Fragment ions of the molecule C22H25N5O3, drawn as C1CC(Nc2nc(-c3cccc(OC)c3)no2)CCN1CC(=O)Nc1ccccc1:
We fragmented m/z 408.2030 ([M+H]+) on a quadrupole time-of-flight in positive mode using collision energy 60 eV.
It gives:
70.065:5% 77.039:77% 79.054:10% 84.081:11% 92.026:31% 94.065:7% 96.044:13% 96.081:42% 106.065:63% 107.049:98% 139.087:100% 147.056:5% 149.071:23% 161.072:6% 175.051:80% 244.109:4%
Collision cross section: 195.2
